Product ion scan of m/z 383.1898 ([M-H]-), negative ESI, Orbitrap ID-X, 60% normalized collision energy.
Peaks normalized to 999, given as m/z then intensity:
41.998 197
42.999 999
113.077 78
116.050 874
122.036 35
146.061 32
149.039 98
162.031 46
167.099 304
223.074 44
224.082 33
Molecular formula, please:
C19H25BN4O4
Exercise: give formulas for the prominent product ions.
167.099 C7H12BN2O2-; 116.050 C8H6N-; 113.077 C5H10BO2-; 42.999 BO2-; 41.998 CNO-
Do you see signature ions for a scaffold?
41.998 = cyanate
Which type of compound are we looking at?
Organic acids and derivatives > Carboxylic acids and derivatives > Amino acids, peptides, and analogues
Title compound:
Bortezomib
SMILES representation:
CC(C)CC(NC(=O)C(Cc1ccccc1)NC(=O)c1cnccn1)B(O)O
